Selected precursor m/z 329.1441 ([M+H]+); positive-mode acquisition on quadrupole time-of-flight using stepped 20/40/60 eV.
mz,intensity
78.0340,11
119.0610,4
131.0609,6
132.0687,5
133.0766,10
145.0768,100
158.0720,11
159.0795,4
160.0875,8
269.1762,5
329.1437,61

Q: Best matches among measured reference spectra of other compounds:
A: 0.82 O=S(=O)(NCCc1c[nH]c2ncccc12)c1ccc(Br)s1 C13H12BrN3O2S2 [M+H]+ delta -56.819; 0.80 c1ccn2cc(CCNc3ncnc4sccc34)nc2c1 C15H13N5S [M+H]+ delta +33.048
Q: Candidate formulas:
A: C17H20N4OS (+3.2 ppm), C11H25N2O7P (-9.5 ppm), C11H25ClN4O3S (+9.9 ppm); 48 CHNOPSFCl formulas within 10 ppm
Q: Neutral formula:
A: C17H20N4OS
Q: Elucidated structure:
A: Cc1nc2ccccn2c1CSc1nnc(C2CCCCC2)o1
